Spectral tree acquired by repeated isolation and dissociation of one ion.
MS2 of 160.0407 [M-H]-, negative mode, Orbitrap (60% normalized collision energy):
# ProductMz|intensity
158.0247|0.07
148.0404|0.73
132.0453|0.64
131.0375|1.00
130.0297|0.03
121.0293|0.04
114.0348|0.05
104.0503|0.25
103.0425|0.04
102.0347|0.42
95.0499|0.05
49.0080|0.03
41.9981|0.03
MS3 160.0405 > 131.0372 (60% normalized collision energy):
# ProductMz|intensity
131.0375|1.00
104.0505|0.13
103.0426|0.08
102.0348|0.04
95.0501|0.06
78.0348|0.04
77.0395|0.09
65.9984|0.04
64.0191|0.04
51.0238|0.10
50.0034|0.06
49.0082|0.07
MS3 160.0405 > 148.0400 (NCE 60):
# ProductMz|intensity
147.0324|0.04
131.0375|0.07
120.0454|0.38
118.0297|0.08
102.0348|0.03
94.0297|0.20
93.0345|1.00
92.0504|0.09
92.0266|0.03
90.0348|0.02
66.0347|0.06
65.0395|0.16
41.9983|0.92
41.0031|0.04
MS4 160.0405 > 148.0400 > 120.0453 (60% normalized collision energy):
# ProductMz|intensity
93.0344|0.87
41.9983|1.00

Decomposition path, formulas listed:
C9H6NO2- -(CHO)-> C8H5NO-
C9H6NO2- -(C)-> C8H6NO2- -(CO)-> C7H6NO-
formula: C9H7NO2
np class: Alkaloids; Tryptophan alkaloids
smiles: O=Cc1c[nH]c2cccc(O)c12
name: 4-hydroxy-1H-indole-3-carbaldehyde
reported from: Arabidopsis thaliana
